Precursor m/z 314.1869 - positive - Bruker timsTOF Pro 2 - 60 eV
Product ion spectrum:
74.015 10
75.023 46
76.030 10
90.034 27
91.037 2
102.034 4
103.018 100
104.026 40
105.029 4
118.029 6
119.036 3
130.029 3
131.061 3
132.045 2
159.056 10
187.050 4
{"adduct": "[M+H]+", "neutral_mass": "313.1790", "precursor_ion": "C18H24N3O2+", "formula": "C18H23N3O2", "rdbe": "9", "smiles": "Cc1noc(-c2ccc(C(=O)N(C3CC3)C(C)C(C)C)cc2)n1"}
